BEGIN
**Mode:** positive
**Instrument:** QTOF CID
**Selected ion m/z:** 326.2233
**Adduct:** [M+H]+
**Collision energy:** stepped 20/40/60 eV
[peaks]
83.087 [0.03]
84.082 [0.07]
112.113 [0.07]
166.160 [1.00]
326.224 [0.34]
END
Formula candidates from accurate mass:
C20H27N3O (+1.9 ppm), C18H32NO2P (-3.2 ppm), C15H27F4N3 (+5.9 ppm), C15H33FNO3P (-6.7 ppm), C14H32ClN3O3 (+8.6 ppm); 16 CHNOPSFCl formulas within 10 ppm
Determine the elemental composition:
C20H27N3O
Determine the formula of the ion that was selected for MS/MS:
C20H28N3O+
From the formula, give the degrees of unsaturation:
9
Exam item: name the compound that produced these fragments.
2-{[cyclohexyl(cyclopropylmethyl)amino]methyl}-3-methyl-3,4-dihydroquinazolin-4-one
2D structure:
Cn1c(CN(CC2CC2)C2CCCCC2)nc2ccccc2c1=O
